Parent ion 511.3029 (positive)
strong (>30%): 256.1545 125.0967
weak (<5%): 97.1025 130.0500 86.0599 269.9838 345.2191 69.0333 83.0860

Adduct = [2M+H]+
Neutral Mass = 255.1471
Formula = C13H21NO4
Precursor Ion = C26H43N2O8+
Smiles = C(=O)(C1C(C)(C)C1(C)C)N1CCOC(C(=O)O)C1
Name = 4-(2,2,3,3-tetramethylcyclopropanecarbonyl)morpholine-2-carboxylic acid
Instrument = Bruker timsTOF Pro 2
Collision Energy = 20/40/60 eV combined
Ccs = 208.1
